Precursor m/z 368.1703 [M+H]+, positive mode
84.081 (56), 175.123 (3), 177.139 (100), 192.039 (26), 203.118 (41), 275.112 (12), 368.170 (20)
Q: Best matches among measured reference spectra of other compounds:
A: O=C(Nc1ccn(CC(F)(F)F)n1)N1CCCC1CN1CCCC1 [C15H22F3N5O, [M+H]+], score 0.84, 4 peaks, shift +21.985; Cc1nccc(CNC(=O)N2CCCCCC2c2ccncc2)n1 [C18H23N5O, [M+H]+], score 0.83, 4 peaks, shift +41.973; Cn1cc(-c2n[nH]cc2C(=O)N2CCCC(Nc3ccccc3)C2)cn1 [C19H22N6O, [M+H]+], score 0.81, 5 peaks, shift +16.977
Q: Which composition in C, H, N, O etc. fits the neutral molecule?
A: C17H20F3N5O
Q: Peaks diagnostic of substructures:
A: 84.081 = tetrahydropyridinium (piperidine type)
Q: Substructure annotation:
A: aniline nitrogen, urea, benzene ring, piperidine, pyrazole, trifluoromethyl
Q: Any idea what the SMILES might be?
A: C(F)(F)(F)Cn1ccc(NC(=O)N2CCCC(Nc3ccccc3)C2)n1
Q: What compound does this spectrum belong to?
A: 3-(phenylamino)-N-[1-(2,2,2-trifluoroethyl)-1H-pyrazol-3-yl]piperidine-1-carboxamide
Q: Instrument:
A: Bruker timsTOF Pro 2
Q: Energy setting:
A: 20 eV
Q: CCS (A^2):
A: 178.6
